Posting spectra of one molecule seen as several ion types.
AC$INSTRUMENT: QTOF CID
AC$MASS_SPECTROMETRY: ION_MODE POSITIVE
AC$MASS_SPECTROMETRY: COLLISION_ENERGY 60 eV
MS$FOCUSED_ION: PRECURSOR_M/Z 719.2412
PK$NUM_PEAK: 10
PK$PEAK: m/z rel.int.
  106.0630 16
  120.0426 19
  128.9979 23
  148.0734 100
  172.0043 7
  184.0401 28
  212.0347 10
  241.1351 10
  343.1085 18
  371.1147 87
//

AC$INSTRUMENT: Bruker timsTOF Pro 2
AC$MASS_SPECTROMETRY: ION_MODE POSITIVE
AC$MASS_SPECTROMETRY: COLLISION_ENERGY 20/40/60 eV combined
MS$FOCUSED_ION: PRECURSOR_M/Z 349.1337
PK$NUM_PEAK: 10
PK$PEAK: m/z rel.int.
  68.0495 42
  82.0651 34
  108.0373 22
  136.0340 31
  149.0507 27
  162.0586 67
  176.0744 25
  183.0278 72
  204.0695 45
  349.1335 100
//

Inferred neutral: 348.1260 from 719.2412 as [2M+Na]+, 348.1264 from 349.1337 as [M+H]+
Formula: C16H20N4O3S
Fragments: from the [2M+Na]+ precursor, 371.1147 C16H20N4NaO3S+, 172.0043 C4H7NNaO3S+, 148.0734 C7H11NNaO+, 120.0426 C5H7NNaO+, 106.0630 C5H9NNa+
Smiles: CS(=O)(=O)CCN(C(=O)Cn1cc(-c2ccccc2)nn1)C1CC1
